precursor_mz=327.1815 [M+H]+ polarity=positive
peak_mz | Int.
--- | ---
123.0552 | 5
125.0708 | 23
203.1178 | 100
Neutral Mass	326.1743
Formula	C18H22N4O2
Groups	amide, pyridine, pyrimidine
Smiles	c1(C)cc(C)nc(OC2CCC(NC(=O)c3cccnc3)CC2)n1
Instrument	Orbitrap ID-X
Collision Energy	NCE 20
